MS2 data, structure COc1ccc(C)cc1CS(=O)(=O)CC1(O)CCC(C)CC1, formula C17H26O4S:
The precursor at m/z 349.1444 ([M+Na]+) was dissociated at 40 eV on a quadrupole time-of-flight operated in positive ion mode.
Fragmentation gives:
- 77.0385=6
- 79.0544=9
- 103.0544=7
- 105.0706=99
- 107.0861=14
- 135.0815=100
- 175.0347=3
Ion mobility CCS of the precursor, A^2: 185.6
